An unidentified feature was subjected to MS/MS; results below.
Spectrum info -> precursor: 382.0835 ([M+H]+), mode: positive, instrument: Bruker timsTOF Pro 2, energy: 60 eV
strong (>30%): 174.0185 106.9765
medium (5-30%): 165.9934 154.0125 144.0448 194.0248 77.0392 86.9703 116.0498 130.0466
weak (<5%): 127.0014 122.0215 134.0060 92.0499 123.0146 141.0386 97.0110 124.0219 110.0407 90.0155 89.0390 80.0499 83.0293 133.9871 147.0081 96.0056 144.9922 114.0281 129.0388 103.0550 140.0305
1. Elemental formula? C17H14F3N3O2S
2. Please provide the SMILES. CCC(NC(=O)c1cc(-c2ccccc2)no1)c1nc(C(F)(F)F)cs1
